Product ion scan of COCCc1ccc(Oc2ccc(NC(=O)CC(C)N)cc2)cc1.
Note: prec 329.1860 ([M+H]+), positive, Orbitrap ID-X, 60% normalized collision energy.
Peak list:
> 44.049 / 0.69
> 45.033 / 0.11
> 91.054 / 0.09
> 93.057 / 1.00
> 108.044 / 0.39
> 121.064 / 0.07
> 182.072 / 0.06
> 212.106 / 0.07
